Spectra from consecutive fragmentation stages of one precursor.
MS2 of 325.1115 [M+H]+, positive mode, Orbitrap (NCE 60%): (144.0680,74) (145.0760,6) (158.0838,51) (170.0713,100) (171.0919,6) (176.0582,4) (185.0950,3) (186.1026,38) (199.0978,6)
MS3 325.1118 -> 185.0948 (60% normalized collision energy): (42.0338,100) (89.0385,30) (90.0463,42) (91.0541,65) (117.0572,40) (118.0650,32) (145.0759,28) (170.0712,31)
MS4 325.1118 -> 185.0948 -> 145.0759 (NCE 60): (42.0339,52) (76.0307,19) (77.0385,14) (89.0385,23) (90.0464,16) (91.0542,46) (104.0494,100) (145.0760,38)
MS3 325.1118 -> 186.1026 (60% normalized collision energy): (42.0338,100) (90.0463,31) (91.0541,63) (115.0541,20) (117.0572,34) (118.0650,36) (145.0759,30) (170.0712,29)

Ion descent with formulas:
C17H17N4OS+ -(C6H6NOS)-> C11H11N3+ -(C2H2N)-> C9H9N2+
C17H17N4OS+ -(C6H5NOS)-> C11H12N3+
Which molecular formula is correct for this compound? C17H16N4OS
Known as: N'-{1-[4-(1H-imidazol-1-yl)phenyl]ethylidene}-2-(2-thienyl)acetohydrazide
Molecular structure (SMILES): O=C(Cc1cccs1)NN=C(C)c1ccc(-n2ccnc2)cc1
